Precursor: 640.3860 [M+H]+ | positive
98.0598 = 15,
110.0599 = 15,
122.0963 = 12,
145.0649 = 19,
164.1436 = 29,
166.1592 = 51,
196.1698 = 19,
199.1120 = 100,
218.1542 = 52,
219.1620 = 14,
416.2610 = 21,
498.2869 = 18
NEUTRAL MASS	639.3771
FORMULA	C37H53NO8
PRECURSOR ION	C37H54NO8+
CLASS	Milbemycins
SMILES	CON=C1CC2(CC3CC(CC=C(C)CC(C)C=CC=C4COC5C(O)C(C)=CC(C(=O)O3)C45O)O2)OC(C(C)=CC(C)C)C1C
NAME	Moxidectin
INSTRUMENT	Orbitrap ID-X
COLLISION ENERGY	NCE 15
